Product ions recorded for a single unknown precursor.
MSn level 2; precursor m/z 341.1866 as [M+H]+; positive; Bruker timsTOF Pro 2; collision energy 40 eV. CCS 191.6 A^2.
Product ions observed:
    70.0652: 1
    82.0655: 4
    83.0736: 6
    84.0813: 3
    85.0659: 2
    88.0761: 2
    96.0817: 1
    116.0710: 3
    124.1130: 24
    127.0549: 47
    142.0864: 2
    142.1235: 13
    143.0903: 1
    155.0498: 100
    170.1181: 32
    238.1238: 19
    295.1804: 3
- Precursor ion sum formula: C20H25N2O3+
- Exercise: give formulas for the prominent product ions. 238.1238 C16H16NO+, 170.1181 C9H16NO2+, 155.0498 C11H7O+, 142.1235 C8H16NO+, 127.0549 C10H7+, 124.1130 C8H14N+, 83.0736 C5H9N+, 82.0655 C5H8N+
- What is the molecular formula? C20H24N2O3
- Tentative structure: c1cccc2ccc(C(=O)NC3CCCN(C(CC)C(=O)O)C3)cc12
- Known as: 2-[3-(naphthalene-2-amido)piperidin-1-yl]butanoic acid
